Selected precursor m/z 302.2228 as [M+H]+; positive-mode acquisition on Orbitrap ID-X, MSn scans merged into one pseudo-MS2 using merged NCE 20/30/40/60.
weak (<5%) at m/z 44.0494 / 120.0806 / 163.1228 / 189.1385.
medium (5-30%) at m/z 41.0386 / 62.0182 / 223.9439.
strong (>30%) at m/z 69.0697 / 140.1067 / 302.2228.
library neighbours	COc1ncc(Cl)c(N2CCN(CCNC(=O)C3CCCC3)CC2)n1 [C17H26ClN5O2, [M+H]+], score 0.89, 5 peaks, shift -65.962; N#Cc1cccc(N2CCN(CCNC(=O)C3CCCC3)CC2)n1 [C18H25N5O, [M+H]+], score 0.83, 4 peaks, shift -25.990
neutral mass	301.2154
formula	C18H27N3O
precursor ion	C18H28N3O+
rdbe	7
groups	amide; tertiary amine; aniline nitrogen; benzene ring; piperazine
smiles	O=C(NCCN1CCN(c2ccccc2)CC1)C1CCCC1
